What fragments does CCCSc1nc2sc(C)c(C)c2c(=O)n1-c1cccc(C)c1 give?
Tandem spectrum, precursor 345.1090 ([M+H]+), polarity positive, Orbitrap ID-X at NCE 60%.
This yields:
mz,intensity,formula
91.0540,11,C7H7+
97.0104,13,
109.0646,5,
124.0213,22,
126.0370,8,
150.0369,56,
152.0162,31,
154.0318,13,
195.9883,14,C8H6NOS2+
226.0558,4,C13H10N2S+
241.0791,17,C14H13N2S+
269.0741,100,C15H13N2OS+
